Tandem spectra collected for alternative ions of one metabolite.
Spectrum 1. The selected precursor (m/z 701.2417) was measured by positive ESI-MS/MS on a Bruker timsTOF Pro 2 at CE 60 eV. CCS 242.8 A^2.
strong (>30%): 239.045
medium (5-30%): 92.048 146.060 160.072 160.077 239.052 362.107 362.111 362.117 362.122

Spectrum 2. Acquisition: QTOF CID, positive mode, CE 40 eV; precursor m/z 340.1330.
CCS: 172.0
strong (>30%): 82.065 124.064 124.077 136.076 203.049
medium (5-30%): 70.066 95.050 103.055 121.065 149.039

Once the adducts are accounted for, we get 339.1262 from 701.2417 as [2M+Na]+, 339.1257 from 340.1330 as [M+H]+.
Formula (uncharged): C15H21N3O4S. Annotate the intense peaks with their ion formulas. from the [M+H]+ precursor, 136.076 C8H10NO+; 124.077 C7H10NO+; 124.064 C6H8N2O+; 82.065 C5H8N+; 70.066 C4H8N+. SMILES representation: Cc1noc(C)c1C(C)NS(=O)(=O)N1CCCC1c1ccco1.
